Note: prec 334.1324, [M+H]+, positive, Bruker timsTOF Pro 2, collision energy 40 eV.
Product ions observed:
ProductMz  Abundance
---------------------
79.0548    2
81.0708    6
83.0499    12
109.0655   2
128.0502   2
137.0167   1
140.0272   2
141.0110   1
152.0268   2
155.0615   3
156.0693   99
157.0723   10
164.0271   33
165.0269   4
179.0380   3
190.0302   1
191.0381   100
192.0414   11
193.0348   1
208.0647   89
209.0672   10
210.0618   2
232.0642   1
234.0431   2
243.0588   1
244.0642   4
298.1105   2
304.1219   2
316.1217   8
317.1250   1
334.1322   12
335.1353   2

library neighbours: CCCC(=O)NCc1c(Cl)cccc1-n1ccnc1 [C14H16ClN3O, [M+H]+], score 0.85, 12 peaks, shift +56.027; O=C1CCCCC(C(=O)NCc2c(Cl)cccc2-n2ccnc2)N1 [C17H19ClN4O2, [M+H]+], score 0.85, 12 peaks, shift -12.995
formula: C17H20ClN3O2
neutral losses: H2O (water) to 316.1217
smiles: O=C(CCC1CCOC1)NCc1c(Cl)cccc1-n1ccnc1
